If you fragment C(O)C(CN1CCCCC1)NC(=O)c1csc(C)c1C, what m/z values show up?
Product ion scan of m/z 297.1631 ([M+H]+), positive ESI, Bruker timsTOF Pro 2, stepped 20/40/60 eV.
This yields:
212.0746; 999
297.1635; 838
139.0227; 710
138.0382; 230
111.0273; 115
98.0970; 41
164.0540; 26
279.1533; 23
142.1235; 22
